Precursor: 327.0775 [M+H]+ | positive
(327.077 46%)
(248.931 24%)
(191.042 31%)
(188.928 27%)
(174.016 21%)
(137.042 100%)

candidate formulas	C15H13F3N2OS (+0.5 ppm), C8H17ClF2N2O7 (+3.0 ppm), C11H20FN2O2PS2 (+4.4 ppm); 44 CHNOPSFCl formulas within 5 ppm
formula	C15H13F3N2OS
fragments	191.042 C7H6F3N2O+; 174.016 C7H3F3NO+; 137.042 C8H9S+
rdbe	9
smiles	O=C(NCC1(c2ccsc2)CC1)c1ccc(C(F)(F)F)nc1
instrument	Orbitrap ID-X
collision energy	20% (normalized)
